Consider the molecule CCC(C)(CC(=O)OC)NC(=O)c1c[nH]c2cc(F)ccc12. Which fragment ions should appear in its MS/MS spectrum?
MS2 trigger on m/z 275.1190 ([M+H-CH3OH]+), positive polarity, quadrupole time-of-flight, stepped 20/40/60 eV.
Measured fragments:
x <- c(69.070, 72.081, 77.039, 97.065, 107.029, 114.092, 134.040, 136.056, 162.035, 179.063, 201.046, 233.108, 275.119)
rel <- c(3, 21, 3, 38, 16, 21, 28, 8, 100, 7, 4, 3, 8)
Collision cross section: 161.3
